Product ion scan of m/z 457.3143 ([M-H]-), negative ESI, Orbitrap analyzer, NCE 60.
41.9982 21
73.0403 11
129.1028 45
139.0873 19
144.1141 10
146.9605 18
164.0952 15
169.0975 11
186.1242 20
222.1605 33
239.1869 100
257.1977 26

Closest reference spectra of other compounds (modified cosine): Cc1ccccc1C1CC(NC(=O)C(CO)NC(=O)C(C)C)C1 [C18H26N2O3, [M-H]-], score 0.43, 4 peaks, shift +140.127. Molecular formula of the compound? C21H42N6O5. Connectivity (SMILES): C(CO)(NC(=O)C(N)CC(C)C)C(=O)NC(CCCCN)C(=O)NC(CC(C)C)C(N)=O. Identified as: LSKL, Inhibitor of Thrombospondin (TSP-1).
